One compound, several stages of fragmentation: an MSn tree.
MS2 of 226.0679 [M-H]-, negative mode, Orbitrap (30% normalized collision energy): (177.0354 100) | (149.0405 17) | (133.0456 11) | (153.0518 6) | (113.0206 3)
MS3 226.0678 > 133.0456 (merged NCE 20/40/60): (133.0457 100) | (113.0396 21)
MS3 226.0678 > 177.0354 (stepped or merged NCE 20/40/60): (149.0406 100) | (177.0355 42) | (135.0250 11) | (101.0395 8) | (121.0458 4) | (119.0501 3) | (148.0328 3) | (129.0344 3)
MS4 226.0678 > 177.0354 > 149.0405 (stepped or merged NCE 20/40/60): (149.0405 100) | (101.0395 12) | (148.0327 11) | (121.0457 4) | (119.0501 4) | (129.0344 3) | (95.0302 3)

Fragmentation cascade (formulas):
C11H10F2NO2- -(C2H4FNO2)-> C9H6F-
C11H10F2NO2- -(CH4FN)-> C10H6FO2- -(CO)-> C9H6FO-
Question: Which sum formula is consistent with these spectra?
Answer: C11H11F2NO2
Question: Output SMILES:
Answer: O=C(O)C1CNCC1c1ccc(F)cc1F
Question: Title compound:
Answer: (3S,4R)-4-(2,4-DIFLUOROPHENYL)PYRROLIDINE-3-CARBOXYLIC ACID
